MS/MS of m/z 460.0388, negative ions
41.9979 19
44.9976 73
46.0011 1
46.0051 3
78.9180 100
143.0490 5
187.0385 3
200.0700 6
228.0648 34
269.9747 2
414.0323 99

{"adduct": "[M+HCOO]-", "formula": "C20H18BrNO4", "precursor_ion": "C21H19BrNO6-", "diagnostic_ions": "78.9180 = bromide, 41.9979 = cyanate", "smiles": "COc1ccc(Br)c(C(=O)NCC(O)c2ccc(-c3ccco3)cc2)c1", "instrument": "Orbitrap ID-X", "collision_energy": "merged NCE 15/20/60"}
